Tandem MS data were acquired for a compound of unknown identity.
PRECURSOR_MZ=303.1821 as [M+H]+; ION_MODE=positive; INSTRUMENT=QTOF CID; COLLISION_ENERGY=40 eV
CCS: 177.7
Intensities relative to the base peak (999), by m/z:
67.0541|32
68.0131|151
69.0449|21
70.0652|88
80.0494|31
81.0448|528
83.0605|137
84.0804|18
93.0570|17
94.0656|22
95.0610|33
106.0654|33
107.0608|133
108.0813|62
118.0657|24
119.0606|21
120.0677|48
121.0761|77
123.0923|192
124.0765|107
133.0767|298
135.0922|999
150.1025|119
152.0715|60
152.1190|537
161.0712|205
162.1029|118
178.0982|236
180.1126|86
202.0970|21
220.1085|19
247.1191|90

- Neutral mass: 302.1743
- Formula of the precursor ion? C16H23N4O2+
- Assigned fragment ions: 178.0982 C9H12N3O+; 161.0712 C9H9N2O+; 152.1190 C8H14N3+; 135.0922 C8H11N2+; 133.0767 C8H9N2+; 123.0923 C7H11N2+; 81.0448 C4H5N2+; 68.0131 C3H2NO+
- Looking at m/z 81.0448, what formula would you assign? C4H5N2+
- Identify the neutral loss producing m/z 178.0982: C7H11NO
- Which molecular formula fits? C16H22N4O2
- Compute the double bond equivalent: 8
- Functional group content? amide, piperidine, pyrazole
- Connectivity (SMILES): CCC(C)c1cc(C(=O)N2CCCC(c3ccn[nH]3)C2)on1
